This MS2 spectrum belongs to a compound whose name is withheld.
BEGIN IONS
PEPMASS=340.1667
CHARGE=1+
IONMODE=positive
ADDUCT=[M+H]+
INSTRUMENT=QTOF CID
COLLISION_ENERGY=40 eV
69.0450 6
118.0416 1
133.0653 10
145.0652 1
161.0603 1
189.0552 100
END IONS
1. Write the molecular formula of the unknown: C19H21N3O3
2. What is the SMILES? COc1ccc2oc(C(=O)NC3CCCC3n3ccnc3)c(C)c2c1
